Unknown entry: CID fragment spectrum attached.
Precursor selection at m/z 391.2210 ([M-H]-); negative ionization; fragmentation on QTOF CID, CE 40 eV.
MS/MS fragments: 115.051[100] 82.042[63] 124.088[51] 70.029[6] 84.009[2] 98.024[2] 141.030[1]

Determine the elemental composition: C17H28N8O3
Suggested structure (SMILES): C(C)(C)n1nccc1NC(=O)NCC(O)CNC(=O)Nc1ccnn1C(C)C
